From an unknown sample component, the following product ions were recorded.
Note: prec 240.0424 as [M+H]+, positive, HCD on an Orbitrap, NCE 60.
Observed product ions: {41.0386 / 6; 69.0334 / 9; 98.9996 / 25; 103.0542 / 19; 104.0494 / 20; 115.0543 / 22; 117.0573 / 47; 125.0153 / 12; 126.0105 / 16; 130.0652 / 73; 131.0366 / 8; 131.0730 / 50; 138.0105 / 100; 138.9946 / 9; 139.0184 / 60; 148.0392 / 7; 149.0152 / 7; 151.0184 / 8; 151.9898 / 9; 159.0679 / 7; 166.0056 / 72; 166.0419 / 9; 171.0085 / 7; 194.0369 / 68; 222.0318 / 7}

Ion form [M+H]+; neutral M computed as 240.0424 - 1.0073 = 239.0351.
We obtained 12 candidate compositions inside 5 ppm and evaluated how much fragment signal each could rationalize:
C11H10ClNO3 +0.8 ppm, 100%
C6H7F2N3O5 -1.1 ppm, 32%
C10H10NO4P +1.6 ppm, 99%
C7H11FNO5P -3.2 ppm, 25%
C7H8F3N3OS +4.6 ppm, 23%
Equally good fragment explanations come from C11H10ClNO3 and C10H10NO4P. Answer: C11H10ClNO3, with +0.8 ppm error and RDBE 7.
Top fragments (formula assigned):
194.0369 C10H9ClNO+, loss of formic acid (or H2O + CO) (CH2O2)
166.0056 C8H5ClNO+, loss of C3H6O2 (methyl acetate or propionic acid)
139.0184 C10H3O+, loss of CH8ClNO2
138.0105 C7H5ClN+, loss of C4H6O3
130.0652 C9H8N+, loss of C2H3ClO3
Here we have 2-CHLORO-5-(2-OXOPYRROLIDIN-1-YL)BENZOIC ACID, C11H10ClNO3, whose SMILES is O=C(O)c1cc(N2CCCC2=O)ccc1Cl.
